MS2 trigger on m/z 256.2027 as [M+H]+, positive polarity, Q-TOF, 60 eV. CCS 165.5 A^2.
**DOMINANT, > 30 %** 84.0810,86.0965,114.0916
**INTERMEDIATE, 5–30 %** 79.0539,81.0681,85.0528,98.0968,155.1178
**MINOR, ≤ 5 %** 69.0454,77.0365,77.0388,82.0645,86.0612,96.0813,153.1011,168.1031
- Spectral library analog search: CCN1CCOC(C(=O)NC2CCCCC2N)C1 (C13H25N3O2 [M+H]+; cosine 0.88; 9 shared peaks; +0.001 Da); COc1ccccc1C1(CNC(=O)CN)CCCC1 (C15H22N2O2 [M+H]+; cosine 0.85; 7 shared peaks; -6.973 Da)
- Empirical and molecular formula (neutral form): C13H25N3O2
- Which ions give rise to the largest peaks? 155.1178 C8H15N2O+; 114.0916 C6H12NO+; 98.0968 C6H12N+; 86.0965 C5H12N+; 85.0528 C4H7NO+; 84.0810 C5H10N+; 81.0681 C6H9+; 79.0539 C6H7+
- Diagnostic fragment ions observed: 84.0810 = tetrahydropyridinium (piperidine type)
- What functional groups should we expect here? amide; primary amine; tertiary amine; piperidine; morpholine
- Top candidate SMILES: C1CCN(C(=O)C2CN(CC)CCO2)C(CN)C1
